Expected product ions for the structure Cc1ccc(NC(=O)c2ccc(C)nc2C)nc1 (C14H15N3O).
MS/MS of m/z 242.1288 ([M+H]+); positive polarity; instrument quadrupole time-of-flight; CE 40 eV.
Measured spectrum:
30-100%: 106.065 [C7H8N+], 134.060 [C8H8NO+] | 5-30%: 77.039 [C6H5+], 79.054, 92.050 [C6H6N+], 108.081 [C7H10N+], 109.077 [C6H9N2+] | 0-5%: 182.085
CCS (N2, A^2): 157.2
